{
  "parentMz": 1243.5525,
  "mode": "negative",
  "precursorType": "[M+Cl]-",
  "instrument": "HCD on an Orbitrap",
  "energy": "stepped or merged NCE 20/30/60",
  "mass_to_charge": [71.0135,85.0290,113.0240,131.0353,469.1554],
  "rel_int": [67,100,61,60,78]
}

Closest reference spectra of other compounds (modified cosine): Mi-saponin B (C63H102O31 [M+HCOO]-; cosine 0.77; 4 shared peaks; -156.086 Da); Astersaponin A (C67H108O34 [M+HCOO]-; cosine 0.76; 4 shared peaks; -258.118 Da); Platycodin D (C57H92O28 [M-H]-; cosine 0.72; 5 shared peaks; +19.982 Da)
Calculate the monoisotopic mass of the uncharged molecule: 1208.5826
So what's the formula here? C57H92O27
Precursor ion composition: C57H92ClO27-
Count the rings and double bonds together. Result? 12
Class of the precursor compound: Terpene glycosides
Which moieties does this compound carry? ester, alcohol, glycoside
Identify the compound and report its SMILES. C1(C)(CO)C(OC2OC(CO)C(O)C(O)C2O)C(O)CC2(C)C1C(O)CC1(C)C2CC=C2C3CC(C)(C)CCC3(C(=O)OC3OCC(O)C(O)C3OC3OC(C)C(OC4OCC(O)C(OC5OCC(O)(CO)C5O)C4O)C(O)C3O)CCC21C
Compound: Butyroside A
Where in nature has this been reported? Diploknema butyracea, Argania spinosa
